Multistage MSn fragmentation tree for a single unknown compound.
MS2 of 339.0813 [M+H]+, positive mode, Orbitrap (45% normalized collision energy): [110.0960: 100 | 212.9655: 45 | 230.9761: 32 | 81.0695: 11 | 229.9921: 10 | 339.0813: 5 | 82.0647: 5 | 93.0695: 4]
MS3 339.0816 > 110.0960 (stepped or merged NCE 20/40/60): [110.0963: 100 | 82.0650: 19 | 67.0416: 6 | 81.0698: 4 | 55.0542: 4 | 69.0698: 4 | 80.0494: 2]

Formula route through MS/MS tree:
C14H20BrN4O+ -(C7H8BrN3O)-> C7H12N+
Formula: C14H19BrN4O
Smiles: O=C(NC12CCCC1NCC2)c1nn2c(c1Br)CCC2
Name: 3-bromo-N-{octahydrocyclopenta[b]pyrrol-3a-yl}-4H,5H,6H-pyrrolo[1,2-b]pyrazole-2-carboxamide
